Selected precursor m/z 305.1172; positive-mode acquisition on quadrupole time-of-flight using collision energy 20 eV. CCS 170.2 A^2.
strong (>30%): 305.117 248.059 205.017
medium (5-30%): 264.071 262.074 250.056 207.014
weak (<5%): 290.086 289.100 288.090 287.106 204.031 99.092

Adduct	[M+H]+
Neutral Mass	304.1091
Precursor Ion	C15H18ClN4O+
Formula	C15H17ClN4O
Rdbe	9
Smiles	CC1CNCCN1C(=O)c1ccn(-c2ccccc2Cl)n1
